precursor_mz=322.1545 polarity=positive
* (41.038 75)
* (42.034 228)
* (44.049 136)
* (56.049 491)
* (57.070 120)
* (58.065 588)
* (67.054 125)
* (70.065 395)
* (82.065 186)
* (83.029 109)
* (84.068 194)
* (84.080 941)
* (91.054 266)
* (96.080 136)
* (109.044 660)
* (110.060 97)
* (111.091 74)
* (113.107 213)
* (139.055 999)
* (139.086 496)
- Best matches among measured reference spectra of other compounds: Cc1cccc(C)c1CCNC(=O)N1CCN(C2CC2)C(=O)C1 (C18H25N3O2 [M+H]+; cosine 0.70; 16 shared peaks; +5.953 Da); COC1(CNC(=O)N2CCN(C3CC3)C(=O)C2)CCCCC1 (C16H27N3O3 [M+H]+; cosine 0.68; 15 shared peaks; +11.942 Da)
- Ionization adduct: [M+H]+
- Exact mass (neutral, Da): 321.1489
- What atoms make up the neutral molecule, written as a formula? C16H20FN3O3
- Which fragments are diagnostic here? 109.044 = fluorobenzyl; 91.054 = benzyl/tropylium
- SMILES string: COc1cc(F)cc(CNC(=O)N2CCN(C3CC3)C(=O)C2)c1
- Instrument: Orbitrap ID-X
- CE: NCE 60%
